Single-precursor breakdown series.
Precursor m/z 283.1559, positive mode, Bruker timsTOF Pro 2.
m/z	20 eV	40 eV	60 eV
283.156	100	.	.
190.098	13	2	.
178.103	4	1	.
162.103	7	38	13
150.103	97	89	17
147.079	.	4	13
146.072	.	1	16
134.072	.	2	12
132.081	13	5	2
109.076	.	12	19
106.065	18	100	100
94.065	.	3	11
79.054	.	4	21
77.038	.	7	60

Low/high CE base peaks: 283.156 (C16H19N4O+) / 106.065 (C7H8N+).
{"adduct": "[M+H]+", "fragments": "190.098 C10H12N3O+; 162.103 C9H12N3+; 150.103 C8H12N3+; 146.072 C8H8N3+; 134.072 C7H8N3+; 132.081 C9H10N+; 106.065 C7H8N+; 94.065 C6H8N+", "formula": "C16H18N4O", "smiles": "Cc1ccnc(N(C)C2CCN(c3ccccc3)C2=O)n1", "name": "3-[methyl(4-methylpyrimidin-2-yl)amino]-1-phenylpyrrolidin-2-one"}
